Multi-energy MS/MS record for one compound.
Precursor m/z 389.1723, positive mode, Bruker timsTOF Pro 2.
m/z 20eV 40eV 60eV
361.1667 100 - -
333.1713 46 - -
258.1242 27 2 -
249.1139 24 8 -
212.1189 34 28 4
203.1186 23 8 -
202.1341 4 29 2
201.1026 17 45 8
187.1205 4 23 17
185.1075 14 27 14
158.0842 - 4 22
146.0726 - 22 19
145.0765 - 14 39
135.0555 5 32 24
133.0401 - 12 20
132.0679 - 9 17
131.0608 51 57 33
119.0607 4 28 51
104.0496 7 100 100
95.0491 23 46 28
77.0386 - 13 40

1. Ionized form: [M+H]+
2. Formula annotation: C21H20N6O2
3. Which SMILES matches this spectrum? O=C(Cn1nnc(-c2ccccc2)n1)N1c2ccccc2NC(=O)C12CCCC2
4. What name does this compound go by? 1'-[2-(5-phenyl-2H-1,2,3,4-tetrazol-2-yl)acetyl]-3',4'-dihydro-1'H-spiro[cyclopentane-1,2'-quinoxalin]-3'-one
